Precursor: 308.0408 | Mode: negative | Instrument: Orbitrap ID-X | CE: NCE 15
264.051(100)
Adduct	[M-H]-
Formula	C11H13F2NO5S
Neutral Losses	CO2 (carbon dioxide) to 264.051
Groups	carboxylic acid; methoxy; sulfonamide; benzene ring
Smiles	C(NS(=O)(=O)c1ccc(OC)cc1CC(=O)O)C(F)F
